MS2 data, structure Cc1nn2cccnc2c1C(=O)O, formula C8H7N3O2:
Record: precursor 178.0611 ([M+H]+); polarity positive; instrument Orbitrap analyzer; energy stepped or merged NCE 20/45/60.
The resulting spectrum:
|peak|Peak m/z|Height|assignment|
|:---|:---|:---|:---|
|1|178.061|100|C8H8N3O2+|
|2|160.051|89|C8H6N3O+|
|3|105.045|65||
|4|97.040|32||
|5|86.004|27||
|6|132.056|26|C7H6N3+|
|7|78.034|15||
|8|117.032|8||
|9|64.018|4||
|10|79.029|4||
